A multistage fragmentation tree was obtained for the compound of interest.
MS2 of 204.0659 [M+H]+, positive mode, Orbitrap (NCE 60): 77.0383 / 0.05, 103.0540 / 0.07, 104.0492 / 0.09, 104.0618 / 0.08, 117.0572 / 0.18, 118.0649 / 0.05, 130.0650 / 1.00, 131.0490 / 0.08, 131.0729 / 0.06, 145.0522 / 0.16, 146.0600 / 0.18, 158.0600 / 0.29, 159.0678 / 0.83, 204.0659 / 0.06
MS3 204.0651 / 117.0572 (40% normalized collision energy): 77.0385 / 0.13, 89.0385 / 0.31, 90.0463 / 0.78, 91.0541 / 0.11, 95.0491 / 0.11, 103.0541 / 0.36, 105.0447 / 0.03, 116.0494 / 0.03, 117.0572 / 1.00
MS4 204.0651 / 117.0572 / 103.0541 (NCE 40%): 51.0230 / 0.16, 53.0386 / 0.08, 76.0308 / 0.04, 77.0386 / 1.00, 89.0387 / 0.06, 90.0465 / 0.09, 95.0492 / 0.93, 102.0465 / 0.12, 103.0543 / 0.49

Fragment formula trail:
C11H10NO3+, minus C3H3O3 gives C8H7N+, minus N gives C8H7+
Molecular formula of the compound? C11H9NO3
What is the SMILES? O=C(O)Cn1ccc(=O)c2ccccc21
